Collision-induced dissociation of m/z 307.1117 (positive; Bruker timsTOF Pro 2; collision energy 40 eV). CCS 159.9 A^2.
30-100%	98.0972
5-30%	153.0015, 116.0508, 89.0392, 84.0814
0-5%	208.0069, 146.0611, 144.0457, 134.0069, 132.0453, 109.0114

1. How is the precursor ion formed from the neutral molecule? [M+H]+
2. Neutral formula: C15H18N2O3S
3. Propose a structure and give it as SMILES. c1cccc(S(=O)(=O)N2CCC(C)CC2)c1-c1ccno1
